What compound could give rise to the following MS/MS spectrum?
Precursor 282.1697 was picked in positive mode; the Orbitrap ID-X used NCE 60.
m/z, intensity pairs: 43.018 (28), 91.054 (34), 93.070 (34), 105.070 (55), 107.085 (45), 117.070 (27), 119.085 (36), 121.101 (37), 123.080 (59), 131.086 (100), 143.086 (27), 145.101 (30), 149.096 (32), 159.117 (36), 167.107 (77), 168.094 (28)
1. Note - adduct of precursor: [M+NH4]+
2. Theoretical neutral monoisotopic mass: 264.1362
3. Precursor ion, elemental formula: C15H24NO4+
4. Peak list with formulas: 167.107 C10H15O2+; 131.086 C10H11+; 123.080 C8H11O+; 107.085 C8H11+; 105.070 C8H9+
5. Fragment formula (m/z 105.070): C8H9+
6. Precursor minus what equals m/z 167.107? C5H9NO2
7. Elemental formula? C15H20O4
8. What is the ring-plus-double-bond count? 6
9. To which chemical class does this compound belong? Organoheterocyclic compounds > Oxanes
10. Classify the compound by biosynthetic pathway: Terpenoids; Sesquiterpenoids
11. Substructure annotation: carboxylic acid, ketone
12. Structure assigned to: Ambrosic acid
13. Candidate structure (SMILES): C1(C)CC2OC13CCC(=O)C3(C)CC2C(=C)C(=O)O
